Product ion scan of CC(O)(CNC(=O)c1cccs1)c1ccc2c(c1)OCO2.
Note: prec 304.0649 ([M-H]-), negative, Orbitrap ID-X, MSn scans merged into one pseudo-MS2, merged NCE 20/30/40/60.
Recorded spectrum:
41.9981:71 56.9802:3 70.0296:17 82.9957:87 91.0184:12 98.0246:70 109.0288:2 126.0013:2 133.0292:5 140.0170:5 163.0394:4 182.0275:49 220.0609:21 304.0642:100
